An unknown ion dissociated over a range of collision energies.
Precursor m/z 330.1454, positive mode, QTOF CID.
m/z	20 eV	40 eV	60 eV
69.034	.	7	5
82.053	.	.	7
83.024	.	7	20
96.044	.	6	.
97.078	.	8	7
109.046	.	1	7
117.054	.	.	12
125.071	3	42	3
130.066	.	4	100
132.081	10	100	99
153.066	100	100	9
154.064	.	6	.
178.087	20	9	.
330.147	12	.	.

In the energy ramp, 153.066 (C7H9N2O2+) starts as the base peak and 130.066 (C9H8N+) ends as it.
What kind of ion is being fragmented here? [M+H]+
MS2 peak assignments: 178.087 C10H12NO2+, 153.066 C7H9N2O2+, 132.081 C9H10N+, 130.066 C9H8N+, 125.071 C6H9N2O+, 83.024 C3H3N2O+
Which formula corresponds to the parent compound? C17H19N3O4
In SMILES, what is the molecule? Cc1noc(CCCC(=O)N2Cc3ccccc3CC2C(=O)O)n1
